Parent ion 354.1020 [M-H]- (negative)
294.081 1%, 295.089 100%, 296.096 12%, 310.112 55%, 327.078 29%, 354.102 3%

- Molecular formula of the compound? C16H21NO6S
- Elemental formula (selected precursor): C16H20NO6S-
- Losses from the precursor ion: CO2 (carbon dioxide) to 310.112
- Molecular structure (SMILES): COc1ccc(CC(=O)O)cc1S(=O)(=O)N1CCC2(CCO2)CC1
- Which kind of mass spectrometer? Orbitrap ID-X
- Which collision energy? 15% (normalized)
